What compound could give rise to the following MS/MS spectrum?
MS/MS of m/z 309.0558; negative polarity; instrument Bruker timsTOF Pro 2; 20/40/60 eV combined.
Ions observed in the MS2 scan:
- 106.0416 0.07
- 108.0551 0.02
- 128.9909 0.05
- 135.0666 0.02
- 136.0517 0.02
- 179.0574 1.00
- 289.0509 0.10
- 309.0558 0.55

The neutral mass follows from [M-H]- as 309.0558 + 1.0073 = 310.0631 Da.
Formula: C13H12ClFN4O2, -0.7 ppm, RDBE 9 (one of 75 candidates at 10 ppm).
Here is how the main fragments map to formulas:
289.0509 C13H10ClN4O2-, loss of hydrogen fluoride (FH)
179.0574 C7H7N4O2-, loss of C6H4ClF
128.9909 C6H3ClF-, loss of C7H8N4O2
106.0416 C5H4N3-, loss of C8H7ClFNO2
This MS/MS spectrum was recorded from O=C(NC1CCOC1c1ncn[nH]1)c1cccc(Cl)c1F, which has the formula C13H12ClFN4O2.
Isomers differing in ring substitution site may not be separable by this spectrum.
